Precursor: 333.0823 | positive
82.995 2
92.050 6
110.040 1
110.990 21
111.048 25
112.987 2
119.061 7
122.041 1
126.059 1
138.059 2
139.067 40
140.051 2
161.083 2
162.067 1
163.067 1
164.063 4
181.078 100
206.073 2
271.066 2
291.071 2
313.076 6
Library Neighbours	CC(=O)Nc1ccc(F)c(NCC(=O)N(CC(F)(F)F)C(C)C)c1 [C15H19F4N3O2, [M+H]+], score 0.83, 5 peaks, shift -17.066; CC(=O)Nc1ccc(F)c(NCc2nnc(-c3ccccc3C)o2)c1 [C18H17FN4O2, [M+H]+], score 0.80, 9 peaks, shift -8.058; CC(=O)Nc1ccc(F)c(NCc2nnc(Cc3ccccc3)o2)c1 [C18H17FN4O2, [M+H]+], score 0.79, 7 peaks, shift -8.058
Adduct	[M+H]+
Candidate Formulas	C12H20ClF2O4P (-1.7 ppm), C15H13FN4O2S (+2.1 ppm), C8H18Cl2N6O4 (-4.9 ppm), C17H14ClFN2O2 (+6.7 ppm), C13H23Cl2FO2S (-8.9 ppm); 89 CHNOPSFCl formulas within 10 ppm
Formula	C15H13FN4O2S
Smiles	CC(=O)Nc1ccc(F)c(NCc2noc(-c3ccsc3)n2)c1
Instrument	Bruker timsTOF Pro 2
Collision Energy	stepped 20/40/60 eV
Ccs	168.3
